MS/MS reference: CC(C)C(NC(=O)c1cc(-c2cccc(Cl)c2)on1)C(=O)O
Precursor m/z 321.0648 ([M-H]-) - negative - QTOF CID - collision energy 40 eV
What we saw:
<mz>178.0067 135.9962 142.0300 65.9986</mz>
<h>100.0 27.1 8.4 5.1</h>
Collision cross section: 184.4
